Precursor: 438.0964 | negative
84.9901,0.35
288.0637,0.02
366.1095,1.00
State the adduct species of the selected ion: [M-H]-. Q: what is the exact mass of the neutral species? 439.1031. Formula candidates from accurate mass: C24H16F3NO4 (+1.2 ppm), C30H17NOS (+1.3 ppm), C13H20Cl2FN9O3 (-3.1 ppm), C21H24Cl2FN3S (-3.5 ppm); 127 CHNOPSFCl formulas within 5 ppm. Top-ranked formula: C24H16F3NO4. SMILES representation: O=C(O)C(=O)c1cn(Cc2ccccc2)c2ccc(-c3ccc(OC(F)(F)F)cc3)cc12. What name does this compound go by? Tiplaxtinin. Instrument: Orbitrap ID-X. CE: NCE 30%.
